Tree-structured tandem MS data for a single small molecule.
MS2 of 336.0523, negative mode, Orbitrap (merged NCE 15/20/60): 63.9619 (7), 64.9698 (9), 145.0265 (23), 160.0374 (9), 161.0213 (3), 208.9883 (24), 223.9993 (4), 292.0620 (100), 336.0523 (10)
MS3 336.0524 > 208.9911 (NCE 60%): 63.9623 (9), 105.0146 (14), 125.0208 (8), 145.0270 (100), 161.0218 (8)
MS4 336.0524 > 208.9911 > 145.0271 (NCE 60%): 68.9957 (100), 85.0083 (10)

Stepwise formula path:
C13H13F3NO4S- -(C4H8F3N)-> C9H5O4S-
{"adduct": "[M-H]-", "formula": "C13H14F3NO4S", "smiles": "O=C(O)CC1CCCN1S(=O)(=O)c1cccc(C(F)(F)F)c1"}
